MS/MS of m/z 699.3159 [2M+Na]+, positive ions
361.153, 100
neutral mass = 338.1630
formula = C20H22N2O3
instrument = Bruker timsTOF Pro 2
collision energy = 20/40/60 eV combined
ccs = 261.1
